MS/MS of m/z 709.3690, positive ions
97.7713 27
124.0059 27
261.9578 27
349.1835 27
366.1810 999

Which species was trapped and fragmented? [2M+Na]+. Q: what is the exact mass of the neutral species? 343.1896. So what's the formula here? C19H25N3O3. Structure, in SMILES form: CCOc1cccc(C(=O)N2CCN(Cc3c(C)noc3C)CC2)c1. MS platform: Bruker timsTOF Pro 2. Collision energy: stepped 20/40/60 eV. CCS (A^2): 281.8.
